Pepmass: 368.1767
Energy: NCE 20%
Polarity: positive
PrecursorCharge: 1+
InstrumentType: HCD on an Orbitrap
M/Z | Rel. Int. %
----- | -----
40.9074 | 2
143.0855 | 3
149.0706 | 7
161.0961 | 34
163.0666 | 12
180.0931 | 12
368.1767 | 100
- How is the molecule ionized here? [M+H]+
- Formulas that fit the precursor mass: C21H22FN3O2 (-0.5 ppm), C14H27F5NO2P (-1.5 ppm), C10H25ClF3N7O2 (-4.4 ppm); 31 CHNOPSFCl formulas within 5 ppm
- Candidate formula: C21H22FN3O2
- Can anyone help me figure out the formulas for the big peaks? 180.0931 C9H11FN3+, 163.0666 C9H8FN2+, 161.0961 C11H13O+
- Please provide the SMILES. Cn1c(CNC(=O)C2(c3ccccc3)CCOCC2)nc2cc(F)ccc21
